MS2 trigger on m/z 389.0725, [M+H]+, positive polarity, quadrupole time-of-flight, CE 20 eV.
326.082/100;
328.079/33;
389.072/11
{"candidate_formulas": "C17H11ClF2N6O (+0.3 ppm), C19H17ClN2O3S (+1.0 ppm), C16H18ClFN2O4S (-2.0 ppm), C15H13ClN8OS (+7.9 ppm), C13H15ClFN6O3P (+9.4 ppm); 211 CHNOPSFCl formulas within 10 ppm", "formula": "C19H17ClN2O3S", "smiles": "c1ccoc1-c1ccc(C(=O)Nc2ccc(Cl)c(CS(C)=O)c2)c(C)n1"}
